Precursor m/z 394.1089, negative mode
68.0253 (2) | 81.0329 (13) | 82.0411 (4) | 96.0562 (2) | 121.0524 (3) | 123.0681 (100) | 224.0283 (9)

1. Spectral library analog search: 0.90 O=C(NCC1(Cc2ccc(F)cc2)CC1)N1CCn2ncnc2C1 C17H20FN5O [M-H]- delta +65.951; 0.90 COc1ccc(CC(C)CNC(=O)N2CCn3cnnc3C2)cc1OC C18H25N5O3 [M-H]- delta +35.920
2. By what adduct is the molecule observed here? [M+HCOO]-
3. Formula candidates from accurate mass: C16H17ClFN5O (+0.4 ppm), C11H14F3N7O3 (-0.9 ppm), C15H22Cl2FN3O (-4.9 ppm); 88 CHNOPSFCl formulas within 10 ppm
4. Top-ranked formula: C16H17ClFN5O
5. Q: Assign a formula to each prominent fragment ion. 224.0283 C11H8ClFNO-; 123.0681 C5H7N4-; 82.0411 C3H4N3-; 81.0329 C5H5O-
6. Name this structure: N-{[1-(2-chloro-4-fluorophenyl)cyclopropyl]methyl}-5H,6H,7H,8H-[1,2,4]triazolo[1,5-a]pyrazine-7-carboxamide
7. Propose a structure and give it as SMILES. O=C(NCC1(c2ccc(F)cc2Cl)CC1)N1CCn2ncnc2C1
8. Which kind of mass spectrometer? Bruker timsTOF Pro 2
9. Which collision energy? 40 eV
10. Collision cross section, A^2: 183.9
